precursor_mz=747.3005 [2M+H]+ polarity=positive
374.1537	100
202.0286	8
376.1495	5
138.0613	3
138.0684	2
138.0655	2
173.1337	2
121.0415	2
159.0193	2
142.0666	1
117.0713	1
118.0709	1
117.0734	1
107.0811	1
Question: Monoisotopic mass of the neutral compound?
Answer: 373.1460
Question: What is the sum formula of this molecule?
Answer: C19H23N3O3S
Question: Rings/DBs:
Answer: 10
Question: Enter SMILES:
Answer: CC1(C)CCc2ccccc2C(NC(=O)c2ccnc(S(N)(=O)=O)c2)C1
Question: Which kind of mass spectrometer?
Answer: Bruker timsTOF Pro 2
Question: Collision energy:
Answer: 20/40/60 eV combined
Question: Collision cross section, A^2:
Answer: 276.5
